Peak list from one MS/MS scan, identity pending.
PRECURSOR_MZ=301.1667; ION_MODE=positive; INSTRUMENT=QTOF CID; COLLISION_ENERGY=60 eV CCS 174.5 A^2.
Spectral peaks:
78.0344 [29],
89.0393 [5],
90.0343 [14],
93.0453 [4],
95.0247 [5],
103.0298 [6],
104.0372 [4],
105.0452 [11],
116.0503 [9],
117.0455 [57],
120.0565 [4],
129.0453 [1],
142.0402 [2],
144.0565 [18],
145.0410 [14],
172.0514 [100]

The [M+H]+ assignment implies a neutral mass of 301.1667 - 1.0073 = 300.1594 Da.
Q: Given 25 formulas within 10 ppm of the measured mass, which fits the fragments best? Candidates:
C16H20N4O2 +2.7 ppm, 100%
C11H21ClN8 +5.5 ppm, 67%
C9H17FN10O +7.8 ppm, 52%
With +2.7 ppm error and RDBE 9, C16H20N4O2 fits the fragments better than the alternatives.
Peak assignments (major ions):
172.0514 C9H6N3O+, loss of C7H15NO
144.0565 C8H6N3+, loss of C8H15NO2
120.0565 C6H6N3+, loss of C10H15NO2
95.0247 C4H3N2O+, loss of C12H18N2O
78.0344 C5H4N+, loss of C11H17N3O2
The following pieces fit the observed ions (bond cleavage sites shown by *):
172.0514 *C(=O)c1cnn(-c2cccnc2)c1
144.0565 *c1cnn(-c2cccnc2)c1
95.0247 *C(=O)c1cnn(*)c1
78.0344 *c1cccnc1
Annotation: CCC1(CO)CCCN1C(=O)c1cnn(-c2cccnc2)c1, C16H20N4O2
